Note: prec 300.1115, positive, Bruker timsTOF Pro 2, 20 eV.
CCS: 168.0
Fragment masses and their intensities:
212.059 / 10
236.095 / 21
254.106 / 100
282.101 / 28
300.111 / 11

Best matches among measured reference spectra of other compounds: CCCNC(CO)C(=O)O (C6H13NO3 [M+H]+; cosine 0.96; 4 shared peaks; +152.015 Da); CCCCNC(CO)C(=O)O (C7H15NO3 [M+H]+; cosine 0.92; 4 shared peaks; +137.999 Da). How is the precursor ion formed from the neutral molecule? [M+H]+. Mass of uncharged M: 299.1037. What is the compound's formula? C13H18ClN3O3. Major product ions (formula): 282.101 C13H17ClN3O2+, 254.106 C12H17ClN3O+, 236.095 C12H15ClN3+, 212.059 C9H11ClN3O+. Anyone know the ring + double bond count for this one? 6. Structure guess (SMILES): CC(C)c1ncc(Cl)c(C(=O)NCC(C)(C)C(=O)O)n1. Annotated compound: 3-{[5-chloro-2-(propan-2-yl)pyrimidin-4-yl]formamido}-2,2-dimethylpropanoic acid.
